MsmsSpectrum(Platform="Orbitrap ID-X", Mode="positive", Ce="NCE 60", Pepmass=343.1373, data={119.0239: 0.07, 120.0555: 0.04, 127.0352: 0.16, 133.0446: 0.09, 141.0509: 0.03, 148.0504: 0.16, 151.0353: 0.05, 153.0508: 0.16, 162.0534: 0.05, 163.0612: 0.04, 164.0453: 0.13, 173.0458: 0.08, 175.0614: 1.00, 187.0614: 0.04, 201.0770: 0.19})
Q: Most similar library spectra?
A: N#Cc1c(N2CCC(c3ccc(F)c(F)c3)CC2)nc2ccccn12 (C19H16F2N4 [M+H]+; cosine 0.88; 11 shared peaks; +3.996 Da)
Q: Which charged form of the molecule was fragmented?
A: [M+H]+
Q: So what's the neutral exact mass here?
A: 342.1292
Q: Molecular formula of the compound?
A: C18H16F2N4O
Q: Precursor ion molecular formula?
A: C18H17F2N4O+
Q: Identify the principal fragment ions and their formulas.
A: 201.0770 C10H9N4O+, 175.0614 C8H7N4O+, 173.0458 C8H5N4O+, 162.0534 C7H6N4O+, 153.0508 C9H7F2+, 148.0504 C7H6N3O+, 133.0446 C9H6F+, 127.0352 C7H5F2+
Q: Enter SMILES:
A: Fc1ccc(C2CCN(c3nccc4c(=O)[nH]cnc34)CC2)cc1F
